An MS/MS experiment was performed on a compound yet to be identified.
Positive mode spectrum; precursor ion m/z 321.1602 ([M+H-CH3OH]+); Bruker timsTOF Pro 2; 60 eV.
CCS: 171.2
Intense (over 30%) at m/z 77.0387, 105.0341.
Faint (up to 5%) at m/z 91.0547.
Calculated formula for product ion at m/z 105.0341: C7H5O+. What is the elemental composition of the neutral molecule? C21H24N2O3. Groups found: amide, methoxy, benzene ring. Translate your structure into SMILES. COC(C(=O)N1CCCN(C(=O)c2ccccc2)CC1)c1ccccc1. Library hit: 1-(4-benzoyl-1,4-diazepan-1-yl)-2-methoxy-2-phenylethan-1-one.
